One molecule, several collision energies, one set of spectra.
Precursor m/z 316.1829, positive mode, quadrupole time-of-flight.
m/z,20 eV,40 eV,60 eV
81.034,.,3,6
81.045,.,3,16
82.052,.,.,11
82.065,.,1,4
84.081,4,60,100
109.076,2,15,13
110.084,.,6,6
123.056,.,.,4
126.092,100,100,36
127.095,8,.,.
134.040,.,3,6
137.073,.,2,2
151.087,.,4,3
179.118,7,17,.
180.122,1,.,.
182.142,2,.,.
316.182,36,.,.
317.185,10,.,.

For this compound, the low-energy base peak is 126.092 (C7H12NO+) and the high-energy base peak is 84.081 (C5H10N+).
1. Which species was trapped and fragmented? [M+H]+
2. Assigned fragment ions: 179.118 C10H15N2O+, 126.092 C7H12NO+, 109.076 C6H9N2+, 84.081 C5H10N+
3. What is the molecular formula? C18H22FN3O
4. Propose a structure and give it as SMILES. CC(=O)N(CC1CCCN1Cc1ccc(C#N)cc1F)C1CC1
